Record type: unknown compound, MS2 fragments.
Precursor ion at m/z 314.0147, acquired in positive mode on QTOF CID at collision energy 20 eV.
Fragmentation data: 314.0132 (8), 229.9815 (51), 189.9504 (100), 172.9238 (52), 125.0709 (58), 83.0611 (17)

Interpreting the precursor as [M+H]+ gives M = 314.0147 - 1.0073, i.e. 313.0074 Da.
The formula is C11H12BrN3O3 (+3.9 ppm, RDBE 7).
Major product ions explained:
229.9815 C8H9BrNO2+, loss of C3H4N2O
189.9504 C5H5BrNO2+, loss of C6H8N2O
172.9238 C5H2BrO2+, loss of C6H11N3O
125.0709 C6H9N2O+, loss of C5H4BrNO2
83.0611 C4H7N2+, loss of C7H6BrNO3
Conclusion: 5-bromo-N-[2-(5-methyl-1,2,4-oxadiazol-3-yl)propan-2-yl]furan-2-carboxamide, C11H12BrN3O3, n1oc(C)nc1C(C)(C)NC(=O)c1ccc(Br)o1.
